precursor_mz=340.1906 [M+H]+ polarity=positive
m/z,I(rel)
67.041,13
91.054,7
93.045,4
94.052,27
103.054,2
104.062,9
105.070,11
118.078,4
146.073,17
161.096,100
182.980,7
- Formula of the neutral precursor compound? C21H25NO3
- What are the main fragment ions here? 161.096 C11H13O+, 146.073 C10H10O+, 105.070 C8H9+, 104.062 C8H8+, 91.054 C7H7+
- Identify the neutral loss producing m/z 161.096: C10H13NO2
- Notes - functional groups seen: amide; benzene ring
- Structure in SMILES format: CCCc1cc2c(cc1NC(=O)c1ccc(C(C)(C)C)cc1)OCO2
- Which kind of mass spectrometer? Orbitrap ID-X
- Energy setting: NCE 60%
